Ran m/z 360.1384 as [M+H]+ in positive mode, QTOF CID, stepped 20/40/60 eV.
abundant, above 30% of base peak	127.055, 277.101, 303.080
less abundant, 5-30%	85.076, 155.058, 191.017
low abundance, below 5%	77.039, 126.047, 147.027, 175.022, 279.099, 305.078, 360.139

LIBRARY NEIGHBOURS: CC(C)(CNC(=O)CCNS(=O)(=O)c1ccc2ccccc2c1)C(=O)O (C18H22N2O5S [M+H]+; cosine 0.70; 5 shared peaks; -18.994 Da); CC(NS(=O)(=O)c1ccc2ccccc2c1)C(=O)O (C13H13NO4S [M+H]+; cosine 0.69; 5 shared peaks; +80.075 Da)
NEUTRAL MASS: 359.1304
FORMULA: C18H21N3O3S
PRECURSOR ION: C18H22N3O3S+
GROUPS: sulfonamide, urea, benzene ring, piperazine
SMILES: O=C(NC1CC1)N1CCN(S(=O)(=O)c2ccc3ccccc3c2)CC1
NAME: N-cyclopropyl-4-(naphthalene-2-sulfonyl)piperazine-1-carboxamide
